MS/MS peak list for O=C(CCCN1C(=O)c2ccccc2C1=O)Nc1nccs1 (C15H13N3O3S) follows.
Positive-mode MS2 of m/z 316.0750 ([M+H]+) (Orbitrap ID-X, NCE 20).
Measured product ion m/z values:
peak  Ion m/z  INTENSITY
1  216.0658  999
2  101.0167  767
3  316.0753  321
4  188.0708  189
5  271.0515  23
6  148.0393  22
